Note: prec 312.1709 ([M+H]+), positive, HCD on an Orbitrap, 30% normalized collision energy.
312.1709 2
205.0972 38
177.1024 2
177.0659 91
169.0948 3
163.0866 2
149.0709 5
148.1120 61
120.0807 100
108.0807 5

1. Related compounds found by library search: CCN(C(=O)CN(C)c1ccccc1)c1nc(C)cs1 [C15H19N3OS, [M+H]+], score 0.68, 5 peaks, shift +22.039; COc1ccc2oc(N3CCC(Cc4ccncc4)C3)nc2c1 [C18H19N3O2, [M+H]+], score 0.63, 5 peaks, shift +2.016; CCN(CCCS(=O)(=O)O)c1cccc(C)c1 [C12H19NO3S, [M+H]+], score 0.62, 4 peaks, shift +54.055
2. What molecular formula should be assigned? C18H21N3O2
3. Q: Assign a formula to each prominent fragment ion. 205.0972 C11H13N2O2+; 177.0659 C9H9N2O2+; 149.0709 C8H9N2O+; 148.1120 C10H14N+; 120.0807 C8H10N+; 108.0807 C7H10N+
4. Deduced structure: C(CCN(C)c1ccccc1)Nc1cccc2c1NC(=O)CO2
